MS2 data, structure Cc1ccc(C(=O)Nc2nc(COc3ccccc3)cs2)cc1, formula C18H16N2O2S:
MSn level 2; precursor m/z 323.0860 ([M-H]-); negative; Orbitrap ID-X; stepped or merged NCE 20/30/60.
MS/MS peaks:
mz,intensity
57.975,6
93.034,100
134.061,11
159.056,33
229.045,9
230.052,4
323.087,55
